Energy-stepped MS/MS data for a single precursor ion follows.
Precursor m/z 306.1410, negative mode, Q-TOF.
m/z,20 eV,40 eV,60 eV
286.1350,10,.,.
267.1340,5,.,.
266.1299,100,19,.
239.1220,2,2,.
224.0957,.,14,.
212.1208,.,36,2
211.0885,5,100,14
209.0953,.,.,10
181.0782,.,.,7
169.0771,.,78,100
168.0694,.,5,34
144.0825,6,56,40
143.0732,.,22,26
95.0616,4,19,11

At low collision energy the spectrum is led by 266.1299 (C16H16N3O-); at high energy, 169.0771 (C11H9N2-) takes over.
Question: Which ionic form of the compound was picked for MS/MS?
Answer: [M-H]-
Question: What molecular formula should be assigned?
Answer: C16H19F2N3O
Question: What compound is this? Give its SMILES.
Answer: C(F)(F)C1CNCCN1C(=O)c1cc2c(C)cc(C)cc2[nH]1
